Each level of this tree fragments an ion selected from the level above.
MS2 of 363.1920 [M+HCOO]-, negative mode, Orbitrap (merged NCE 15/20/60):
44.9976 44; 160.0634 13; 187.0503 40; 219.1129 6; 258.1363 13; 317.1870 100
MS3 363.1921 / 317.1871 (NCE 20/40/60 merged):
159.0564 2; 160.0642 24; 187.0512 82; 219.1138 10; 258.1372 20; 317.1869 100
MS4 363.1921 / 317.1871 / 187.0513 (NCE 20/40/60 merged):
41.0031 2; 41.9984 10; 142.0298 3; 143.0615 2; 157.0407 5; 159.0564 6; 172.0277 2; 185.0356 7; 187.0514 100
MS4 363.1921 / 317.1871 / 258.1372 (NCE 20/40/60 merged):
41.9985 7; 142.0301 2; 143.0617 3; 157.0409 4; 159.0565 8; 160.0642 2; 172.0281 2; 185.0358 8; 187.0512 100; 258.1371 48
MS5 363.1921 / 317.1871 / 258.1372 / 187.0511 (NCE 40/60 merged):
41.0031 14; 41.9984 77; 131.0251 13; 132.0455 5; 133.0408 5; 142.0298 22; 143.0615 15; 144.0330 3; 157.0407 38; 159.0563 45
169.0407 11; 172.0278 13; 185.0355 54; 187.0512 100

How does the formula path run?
C19H27N2O5-, minus CH2O2 gives C18H25N2O3-, minus C8H18O gives C10H7N2O2-
C19H27N2O5-, minus CH2O2 gives C18H25N2O3-, minus C3H7O gives C15H18N2O2-, minus C5H11 gives C10H7N2O2-
Predicted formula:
C18H26N2O3
Which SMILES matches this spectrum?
COCCN1C(=O)CCc2cc(NC(=O)CC(C)(C)C)ccc21
Annotated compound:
N-[1-(2-METHOXYETHYL)-2-OXO-1,2,3,4-TETRAHYDROQUINOLIN-6-YL]-3,3-DIMETHYLBUTANAMIDE
